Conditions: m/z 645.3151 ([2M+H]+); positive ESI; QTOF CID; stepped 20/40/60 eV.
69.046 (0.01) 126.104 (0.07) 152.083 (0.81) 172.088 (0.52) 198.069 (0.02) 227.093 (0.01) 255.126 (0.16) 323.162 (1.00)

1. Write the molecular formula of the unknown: C17H18N6O
2. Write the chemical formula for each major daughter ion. 323.162 C17H19N6O+; 172.088 C10H10N3+; 152.083 C7H10N3O+
3. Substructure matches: urea; benzene ring; imidazole
4. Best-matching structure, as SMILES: O=C(NCCCn1ccnc1)Nc1ccc(-c2ccccc2)nn1
